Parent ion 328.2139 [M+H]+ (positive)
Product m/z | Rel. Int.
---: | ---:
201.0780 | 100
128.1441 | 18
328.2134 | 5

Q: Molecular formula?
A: C18H25N5O
Q: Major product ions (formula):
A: 201.0780 C10H9N4O+, 128.1441 C8H18N+
Q: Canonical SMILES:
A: c1ccnc(Cn2nccc2NC(=O)N2CCCC(CC)CC2)c1
Q: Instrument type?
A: Bruker timsTOF Pro 2
Q: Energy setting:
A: 20 eV
Q: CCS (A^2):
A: 181.0
